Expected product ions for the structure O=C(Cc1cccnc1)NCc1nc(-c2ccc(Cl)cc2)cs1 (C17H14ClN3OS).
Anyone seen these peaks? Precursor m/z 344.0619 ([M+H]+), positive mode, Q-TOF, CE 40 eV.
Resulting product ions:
207.998:100 (C10H7ClNS+)
173.029:2 (C10H7NS+)
167.980:98
149.072:4 (C8H9N2O+)
120.045:68 (C7H6NO+)
92.050:26 (C6H6N+)
Collision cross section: 171.4
